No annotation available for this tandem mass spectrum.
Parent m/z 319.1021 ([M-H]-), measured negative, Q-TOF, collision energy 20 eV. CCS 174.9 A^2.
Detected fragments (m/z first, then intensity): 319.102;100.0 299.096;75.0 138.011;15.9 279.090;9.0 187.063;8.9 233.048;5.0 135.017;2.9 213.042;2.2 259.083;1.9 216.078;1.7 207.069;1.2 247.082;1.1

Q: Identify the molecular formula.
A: C12H15F3N4O3
Q: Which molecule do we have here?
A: ethyl 3-[5-(trifluoromethyl)-1H-imidazole-4-amido]pyrrolidine-1-carboxylate
Q: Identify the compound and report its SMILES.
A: CCOC(=O)N1CCC(NC(=O)c2nc[nH]c2C(F)(F)F)C1
